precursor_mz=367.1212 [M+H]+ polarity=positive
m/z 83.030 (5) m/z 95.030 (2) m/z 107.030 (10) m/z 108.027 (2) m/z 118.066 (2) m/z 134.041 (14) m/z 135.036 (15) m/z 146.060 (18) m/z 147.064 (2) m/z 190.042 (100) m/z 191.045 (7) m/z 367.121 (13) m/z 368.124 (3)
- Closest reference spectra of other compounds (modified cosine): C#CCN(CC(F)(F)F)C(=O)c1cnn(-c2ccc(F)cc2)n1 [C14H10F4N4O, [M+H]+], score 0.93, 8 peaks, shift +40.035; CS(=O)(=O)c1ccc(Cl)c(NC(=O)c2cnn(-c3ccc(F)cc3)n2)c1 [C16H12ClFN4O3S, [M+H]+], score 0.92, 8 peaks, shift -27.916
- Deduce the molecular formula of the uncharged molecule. C19H15FN4O3
- SMILES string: COC(=O)c1ccc2c(c1)CCN2C(=O)c1cnn(-c2ccc(F)cc2)n1
- Instrument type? Bruker timsTOF Pro 2
- Energy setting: 20/40/60 eV combined
- CCS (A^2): 189.1
